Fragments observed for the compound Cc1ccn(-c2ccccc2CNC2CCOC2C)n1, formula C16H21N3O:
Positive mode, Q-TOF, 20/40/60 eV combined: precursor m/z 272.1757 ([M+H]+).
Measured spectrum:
-----
171.0925 999
144.0812 184
272.1765 153
130.0655 146
156.0687 131
154.0657 106
103.0549 82
77.0394 72
127.0548 67
129.0581 57
143.0733 56
118.0659 39
115.0549 31
-----
